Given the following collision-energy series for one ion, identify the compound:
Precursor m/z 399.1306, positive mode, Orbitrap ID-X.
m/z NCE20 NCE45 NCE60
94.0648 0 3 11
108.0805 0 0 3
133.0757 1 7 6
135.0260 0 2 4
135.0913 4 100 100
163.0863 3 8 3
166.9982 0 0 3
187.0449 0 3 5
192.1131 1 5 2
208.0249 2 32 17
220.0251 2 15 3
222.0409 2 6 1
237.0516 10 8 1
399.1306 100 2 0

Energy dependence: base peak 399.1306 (C20H23N4OS2+) at low CE -> 135.0913 (C8H11N2+) at high CE.
Which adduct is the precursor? [M+H]+
Peak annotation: 220.0251 C11H10NS2+, 208.0249 C10H10NS2+, 135.0913 C8H11N2+, 94.0648 C6H8N+
Based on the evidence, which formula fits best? C20H22N4OS2
Connectivity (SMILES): n1(C)ncc2c1CC(C(=O)N1CCc3sc(-c4csc(C)n4)cc3C1)CC2
